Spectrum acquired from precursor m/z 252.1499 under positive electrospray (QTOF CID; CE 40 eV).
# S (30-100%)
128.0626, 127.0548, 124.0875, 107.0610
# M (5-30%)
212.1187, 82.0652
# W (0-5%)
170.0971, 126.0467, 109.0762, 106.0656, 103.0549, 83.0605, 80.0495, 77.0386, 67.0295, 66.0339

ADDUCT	[M+H]+
FORMULA	C16H17N3
SMILES	C#CCC(Nc1nc(C)cc(C)n1)c1ccccc1
